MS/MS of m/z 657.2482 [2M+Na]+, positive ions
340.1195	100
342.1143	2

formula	C14H23NO5S
fragments	340.1195 C14H23NNaO5S+
instrument	Bruker timsTOF Pro 2
collision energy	20 eV
ccs	237.9
